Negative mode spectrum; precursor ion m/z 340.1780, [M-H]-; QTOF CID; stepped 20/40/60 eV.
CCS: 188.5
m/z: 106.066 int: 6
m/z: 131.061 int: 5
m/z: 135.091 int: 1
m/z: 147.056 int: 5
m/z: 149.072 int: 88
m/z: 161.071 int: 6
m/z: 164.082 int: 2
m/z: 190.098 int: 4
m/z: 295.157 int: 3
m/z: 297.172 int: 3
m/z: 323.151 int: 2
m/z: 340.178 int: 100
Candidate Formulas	C18H23N5O2 (+0.3 ppm), C14H28FNO7 (+0.9 ppm), C15H27ClF3N3 (+2.1 ppm); 30 CHNOPSFCl formulas within 10 ppm
Formula	C18H23N5O2
Fragments	161.071 C9H9N2O-; 149.072 C8H9N2O-; 147.056 C8H7N2O-; 131.061 C8H7N2-; 106.066 C7H8N-
Smiles	Cc1c(C2CN(C(=O)c3[nH]ccc3C3CC3)CC2C(N)=O)cnn1C
